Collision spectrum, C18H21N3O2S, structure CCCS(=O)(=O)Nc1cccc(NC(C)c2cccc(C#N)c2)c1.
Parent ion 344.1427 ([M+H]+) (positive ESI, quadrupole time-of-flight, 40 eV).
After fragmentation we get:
107.060/0.18[C6H7N2+] 108.068/0.47[C6H8N2+] 109.078/0.16 123.057/0.29 130.065/1.00[C9H8N+] 215.086/0.15
223.110/0.23 236.117/0.25[C15H14N3+]
